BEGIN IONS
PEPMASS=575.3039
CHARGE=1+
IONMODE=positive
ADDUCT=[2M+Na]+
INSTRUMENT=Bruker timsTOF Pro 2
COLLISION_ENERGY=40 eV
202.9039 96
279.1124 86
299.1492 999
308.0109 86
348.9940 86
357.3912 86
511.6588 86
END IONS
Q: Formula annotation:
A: C14H20N4O2
